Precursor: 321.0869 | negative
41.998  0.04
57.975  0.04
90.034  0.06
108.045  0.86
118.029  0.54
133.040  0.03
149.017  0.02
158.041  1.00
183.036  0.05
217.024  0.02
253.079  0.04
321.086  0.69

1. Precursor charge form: [M-H]-
2. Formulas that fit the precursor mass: C12H15N6O3P (-0.5 ppm), C8H20F2N4O3S2 (-1.0 ppm), C16H16F2N2OS (-3.0 ppm); 35 CHNOPSFCl formulas within 5 ppm
3. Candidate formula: C16H16F2N2OS
4. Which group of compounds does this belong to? N-phenylthioureas
5. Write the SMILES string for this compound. FC(F)Oc1ccccc1NC(=S)NCCc1ccccc1
6. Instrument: Orbitrap ID-X
7. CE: merged NCE 15/20/60
